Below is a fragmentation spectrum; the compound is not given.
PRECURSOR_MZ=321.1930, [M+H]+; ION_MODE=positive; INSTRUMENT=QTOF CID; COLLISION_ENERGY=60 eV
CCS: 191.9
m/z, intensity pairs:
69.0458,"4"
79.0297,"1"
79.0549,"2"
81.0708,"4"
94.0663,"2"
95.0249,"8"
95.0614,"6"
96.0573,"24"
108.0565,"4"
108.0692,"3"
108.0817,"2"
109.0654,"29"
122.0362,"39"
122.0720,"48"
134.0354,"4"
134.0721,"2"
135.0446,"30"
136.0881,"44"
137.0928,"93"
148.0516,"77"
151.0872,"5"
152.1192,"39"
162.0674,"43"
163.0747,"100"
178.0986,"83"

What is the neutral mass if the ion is [M+H]+? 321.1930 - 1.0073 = 320.1857 Da.
The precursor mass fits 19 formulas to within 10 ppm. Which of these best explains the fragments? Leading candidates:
C14H29N2O4P -2.4 ppm, 79%
C16H24N4O3 +2.8 ppm, 100%
C14H21FN8 -5.0 ppm, 82%
Discriminating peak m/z 135.0446: C16H24N4O3 explains as C8H7O2+; C14H21FN8 has no candidate.
Fragment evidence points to C16H24N4O3; deviation +2.8 ppm, 7 rings plus double bonds.
Fragment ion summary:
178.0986 C9H12N3O+, loss of C7H13NO2
162.0674 C8H8N3O+, loss of C8H17NO2
148.0516 C7H6N3O+, loss of C9H19NO2
136.0881 C7H10N3+, loss of C9H15NO3
122.0362 C5H4N3O+, loss of C11H21NO2
Substructures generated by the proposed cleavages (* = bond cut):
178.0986 *C(=O)Nc1cnc(C(C)(C)C)nc1
122.0362 *C(=O)Nc1cnc(*)nc1
Match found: C16H24N4O3 / CC(C)(C)c1ncc(NC(=O)NC2CCC(C(=O)O)CC2)cn1
